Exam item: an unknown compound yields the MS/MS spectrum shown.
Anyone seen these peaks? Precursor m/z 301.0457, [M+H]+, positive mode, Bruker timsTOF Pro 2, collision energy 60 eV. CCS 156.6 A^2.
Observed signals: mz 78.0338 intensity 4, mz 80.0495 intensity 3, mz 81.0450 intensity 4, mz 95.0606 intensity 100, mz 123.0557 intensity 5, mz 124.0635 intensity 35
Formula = C12H10F2N2O3S
Smiles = Cc1ccc(NS(=O)(=O)c2c(F)cccc2F)c(O)n1
